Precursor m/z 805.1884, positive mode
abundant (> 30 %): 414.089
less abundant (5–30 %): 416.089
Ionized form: [2M+Na]+
Molecular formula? C21H17N3O3S
Instrument: Bruker timsTOF Pro 2
CE: 20 eV
CCS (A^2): 271.2
